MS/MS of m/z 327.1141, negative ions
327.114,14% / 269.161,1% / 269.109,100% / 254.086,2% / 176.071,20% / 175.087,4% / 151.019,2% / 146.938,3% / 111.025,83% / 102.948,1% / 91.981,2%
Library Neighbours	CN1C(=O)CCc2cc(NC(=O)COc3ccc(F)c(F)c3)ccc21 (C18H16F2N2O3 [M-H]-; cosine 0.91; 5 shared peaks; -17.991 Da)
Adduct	[M-H]-
Formula	C18H17FN2O3
Smiles	CN1C(=O)CCc2cc(NC(=O)COc3ccc(F)cc3)ccc21
Instrument	Orbitrap ID-X
Collision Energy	NCE 30
